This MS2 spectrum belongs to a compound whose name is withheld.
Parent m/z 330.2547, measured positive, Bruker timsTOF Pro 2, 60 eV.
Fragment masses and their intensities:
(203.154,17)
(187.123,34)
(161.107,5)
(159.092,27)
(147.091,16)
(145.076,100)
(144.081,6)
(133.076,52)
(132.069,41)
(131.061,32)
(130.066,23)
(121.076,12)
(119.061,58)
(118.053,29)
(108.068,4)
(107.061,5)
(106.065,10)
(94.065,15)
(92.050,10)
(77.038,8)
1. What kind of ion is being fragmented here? [M+H]+
2. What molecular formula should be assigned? C20H31N3O
3. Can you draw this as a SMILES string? O=C(CNc1ccccc1N1CCCCCC1)NC1CCCCC1
